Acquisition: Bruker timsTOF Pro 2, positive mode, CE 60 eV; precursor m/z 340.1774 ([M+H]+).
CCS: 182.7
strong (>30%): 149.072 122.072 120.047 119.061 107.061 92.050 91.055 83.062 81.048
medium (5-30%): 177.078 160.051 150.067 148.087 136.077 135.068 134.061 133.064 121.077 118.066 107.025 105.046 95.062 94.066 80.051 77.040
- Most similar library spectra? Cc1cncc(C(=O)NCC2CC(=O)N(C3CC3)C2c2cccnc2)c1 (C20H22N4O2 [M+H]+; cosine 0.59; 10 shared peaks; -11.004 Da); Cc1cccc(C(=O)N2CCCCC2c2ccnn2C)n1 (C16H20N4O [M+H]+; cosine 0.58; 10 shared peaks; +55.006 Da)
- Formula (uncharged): C18H21N5O2
- Interpreted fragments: 160.051 C8H6N3O+, 118.066 C8H8N+, 92.050 C6H6N+, 91.055 C7H7+, 83.062 C4H7N2+
- How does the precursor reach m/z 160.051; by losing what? C10H16N2O
- What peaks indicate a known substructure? 77.040 = phenyl
- Which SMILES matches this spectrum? c12ncnc(N3CCN(c4ccccc4OCC)CC3)c1c(C)no2
